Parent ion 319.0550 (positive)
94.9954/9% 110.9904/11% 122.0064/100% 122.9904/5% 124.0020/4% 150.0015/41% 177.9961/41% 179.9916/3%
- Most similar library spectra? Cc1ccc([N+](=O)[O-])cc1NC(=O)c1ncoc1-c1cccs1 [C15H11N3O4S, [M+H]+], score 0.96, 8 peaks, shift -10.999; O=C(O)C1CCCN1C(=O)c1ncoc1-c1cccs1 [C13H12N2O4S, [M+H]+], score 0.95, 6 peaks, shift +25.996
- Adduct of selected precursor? [M+H]+
- Neutral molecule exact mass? 318.0474
- Which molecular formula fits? C15H11FN2O3S
- Ion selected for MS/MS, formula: C15H12FN2O3S+
- Name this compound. N-(4-fluoro-2-methoxyphenyl)-5-(thiophen-2-yl)-1,3-oxazole-4-carboxamide
- Structure, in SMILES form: COc1cc(F)ccc1NC(=O)c1ncoc1-c1cccs1
- Instrument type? Bruker timsTOF Pro 2
- Collision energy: 40 eV
- Collision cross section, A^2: 166.0
